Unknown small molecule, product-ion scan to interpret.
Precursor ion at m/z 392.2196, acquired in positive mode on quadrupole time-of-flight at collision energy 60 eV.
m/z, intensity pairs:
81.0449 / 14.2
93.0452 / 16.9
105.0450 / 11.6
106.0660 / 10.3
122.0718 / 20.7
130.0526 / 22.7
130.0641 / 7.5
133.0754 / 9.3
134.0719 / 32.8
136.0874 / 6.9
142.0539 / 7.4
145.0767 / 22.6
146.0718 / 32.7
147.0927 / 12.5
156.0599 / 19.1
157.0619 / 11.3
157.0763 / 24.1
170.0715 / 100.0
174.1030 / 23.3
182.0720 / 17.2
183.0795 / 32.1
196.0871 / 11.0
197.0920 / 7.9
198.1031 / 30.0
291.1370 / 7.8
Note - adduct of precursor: [M+H]+. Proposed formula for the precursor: C21H26N7O+. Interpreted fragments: 198.1031 C12H12N3+, 174.1030 C10H12N3+, 170.0715 C10H8N3+, 157.0763 C10H9N2+, 146.0718 C8H8N3+, 145.0767 C9H9N2+, 134.0719 C7H8N3+, 130.0526 C8H6N2+. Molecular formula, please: C21H25N7O. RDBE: 13. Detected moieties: amide, aniline nitrogen, pyridine, pyrrolidine, pyrimidine. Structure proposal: Cc1nc(C(=O)N(C)C)nc(N2CCC(Nc3ccnc4cccnc34)C2)c1C.
